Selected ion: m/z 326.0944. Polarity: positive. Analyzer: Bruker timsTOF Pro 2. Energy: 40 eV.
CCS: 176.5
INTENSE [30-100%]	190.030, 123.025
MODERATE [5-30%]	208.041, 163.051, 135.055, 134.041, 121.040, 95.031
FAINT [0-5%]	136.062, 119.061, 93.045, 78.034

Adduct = [M+H]+
Formula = C17H12FN3O3
Groups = amide; benzene ring; pyridine; aryl fluoride
Smiles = O=C(c1cc(-c2ccc(F)cc2)on1)N1CCOc2ncccc21
